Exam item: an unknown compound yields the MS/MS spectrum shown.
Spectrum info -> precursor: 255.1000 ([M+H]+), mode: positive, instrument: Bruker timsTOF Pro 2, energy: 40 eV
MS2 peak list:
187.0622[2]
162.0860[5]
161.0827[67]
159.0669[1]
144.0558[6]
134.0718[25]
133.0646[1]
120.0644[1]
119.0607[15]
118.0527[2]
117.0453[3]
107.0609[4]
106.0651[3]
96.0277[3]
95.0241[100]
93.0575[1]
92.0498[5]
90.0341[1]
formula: C12H10N6O
groups: amide, benzene ring, pyrazole
smiles: O=C(Nc1cccc(-c2nnc[nH]2)c1)c1cn[nH]c1
